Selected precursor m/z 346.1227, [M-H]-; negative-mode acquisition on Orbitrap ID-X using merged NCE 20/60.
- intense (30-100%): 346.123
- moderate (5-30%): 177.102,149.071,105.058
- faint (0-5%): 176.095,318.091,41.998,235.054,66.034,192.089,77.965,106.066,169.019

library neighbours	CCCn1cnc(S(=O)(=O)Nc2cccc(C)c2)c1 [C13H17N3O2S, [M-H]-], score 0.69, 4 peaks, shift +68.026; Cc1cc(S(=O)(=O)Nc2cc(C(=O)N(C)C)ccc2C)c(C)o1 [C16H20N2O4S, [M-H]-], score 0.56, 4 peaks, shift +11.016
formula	C17H21N3O3S
fragments	318.091 C15H16N3O3S-; 177.102 C10H13N2O-; 176.095 C10H12N2O-; 149.071 C8H9N2O-; 105.058 C7H7N-
smiles	CCN1CCCn2cc(S(=O)(=O)Nc3cccc(C)c3)cc2C1=O
name	2-ETHYL-N-(3-METHYLPHENYL)-1-OXO-1H,2H,3H,4H,5H-PYRROLO[1,2-A][1,4]DIAZEPINE-8-SULFONAMIDE
